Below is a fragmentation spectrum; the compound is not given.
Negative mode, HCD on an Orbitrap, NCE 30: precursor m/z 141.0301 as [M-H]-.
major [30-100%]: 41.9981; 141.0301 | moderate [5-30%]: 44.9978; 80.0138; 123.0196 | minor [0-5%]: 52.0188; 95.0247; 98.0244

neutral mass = 142.0378
precursor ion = C5H5N2O3-
fragments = 123.0196 C5H3N2O2-; 41.9981 CNO-
neutral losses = H2O (water) to 123.0196
diagnostic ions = 41.9981 = cyanate
formula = C5H6N2O3
rdbe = 4
class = Diazines / Pyrimidines and pyrimidine derivatives
groups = alcohol, pyrimidine
smiles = O=c1[nH]c(=O)[nH]cc1CO
name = 5-Hydroxymethyluracil
